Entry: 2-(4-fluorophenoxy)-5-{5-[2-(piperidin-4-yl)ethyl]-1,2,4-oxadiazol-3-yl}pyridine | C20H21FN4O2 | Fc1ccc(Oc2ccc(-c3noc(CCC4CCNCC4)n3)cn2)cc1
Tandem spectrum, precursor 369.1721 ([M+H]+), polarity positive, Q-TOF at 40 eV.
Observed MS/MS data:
93.0707=8; 95.0864=7 [C7H11+]; 96.0828=6; 97.0654=4; 118.0414=5; 122.0977=43; 140.1083=17; 230.0735=100 [C12H9FN3O+]
